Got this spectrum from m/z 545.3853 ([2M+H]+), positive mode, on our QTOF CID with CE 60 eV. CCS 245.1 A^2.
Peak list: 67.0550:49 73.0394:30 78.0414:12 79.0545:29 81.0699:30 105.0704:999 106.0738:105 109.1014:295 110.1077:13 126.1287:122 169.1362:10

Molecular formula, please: C17H24N2O
Which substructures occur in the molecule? urea; benzene ring
SMILES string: CC(NC(=O)NCCC1=CCCCC1)c1ccccc1
What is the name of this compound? 3-[2-(cyclohex-1-en-1-yl)ethyl]-1-(1-phenylethyl)urea
